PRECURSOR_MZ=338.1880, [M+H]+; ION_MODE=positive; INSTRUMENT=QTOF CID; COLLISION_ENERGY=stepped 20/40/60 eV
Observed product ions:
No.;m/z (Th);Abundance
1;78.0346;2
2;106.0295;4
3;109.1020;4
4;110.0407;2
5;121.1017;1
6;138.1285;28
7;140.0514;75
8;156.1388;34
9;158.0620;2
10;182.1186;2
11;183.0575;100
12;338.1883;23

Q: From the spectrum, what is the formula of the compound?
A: C17H24FN3O3
Q: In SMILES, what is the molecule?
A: COc1ccnc(CNC(=O)N2CCC3(O)CCCCC3C2)c1F
